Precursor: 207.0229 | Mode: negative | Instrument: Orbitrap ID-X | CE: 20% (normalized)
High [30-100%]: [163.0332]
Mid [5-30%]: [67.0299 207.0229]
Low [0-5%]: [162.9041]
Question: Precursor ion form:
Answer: [M-H]-
Question: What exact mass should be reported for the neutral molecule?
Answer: 208.0306
Question: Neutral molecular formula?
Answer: C9H8N2O2S
Question: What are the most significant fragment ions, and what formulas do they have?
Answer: 163.0332 C8H7N2S-, 67.0299 C3H3N2-
Question: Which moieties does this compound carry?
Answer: carboxylic acid, thiophene, pyrazole
Question: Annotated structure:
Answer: O=C(O)c1cc(Cn2cccn2)cs1
